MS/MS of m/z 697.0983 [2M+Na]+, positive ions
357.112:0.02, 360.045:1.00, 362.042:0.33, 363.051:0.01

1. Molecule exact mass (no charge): 337.0539
2. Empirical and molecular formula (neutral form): C16H16ClNO3S
3. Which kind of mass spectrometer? Bruker timsTOF Pro 2
4. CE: 20/40/60 eV combined
5. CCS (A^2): 258.9
